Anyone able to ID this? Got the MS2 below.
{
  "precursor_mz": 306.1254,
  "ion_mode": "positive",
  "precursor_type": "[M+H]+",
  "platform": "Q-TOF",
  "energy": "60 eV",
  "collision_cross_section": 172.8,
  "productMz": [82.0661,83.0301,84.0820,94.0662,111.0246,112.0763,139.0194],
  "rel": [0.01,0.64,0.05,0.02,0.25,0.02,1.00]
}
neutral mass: 305.1176
precursor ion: C15H17FN3O3+
diagnostic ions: 84.0820 = tetrahydropyridinium (piperidine type)
formula: C15H16FN3O3
smiles: Cc1noc(C2CCN(C(=O)c3ccc(O)cc3F)CC2)n1
